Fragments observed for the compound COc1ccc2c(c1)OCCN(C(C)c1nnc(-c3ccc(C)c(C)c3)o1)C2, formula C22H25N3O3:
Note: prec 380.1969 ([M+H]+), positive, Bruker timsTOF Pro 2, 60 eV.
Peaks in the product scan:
70.065|88.5% <C4H8N+>
77.038|14.2% <C6H5+>
79.055|20.1% <C6H7+>
91.054|19.4% <C7H7+>
103.055|10.8% <C8H7+>
105.070|100.0% <C8H9+>
107.086|8.7% <C8H11+>
109.065|15.3% <C7H9O+>
121.065|24.9% <C8H9O+>
122.072|18.5% <C6H8N3+>
133.065|24.6% <C9H9O+>
135.081|52.4% <C9H11O+>
137.060|58.3% <C8H9O2+>
137.096|11.4% <C9H13O+>
150.068|9.4% <C7H8N3O+>
163.076|37.1% <C10H11O2+>
165.091|22.2% <C10H13O2+>
206.118|20.5% <C12H16NO2+>
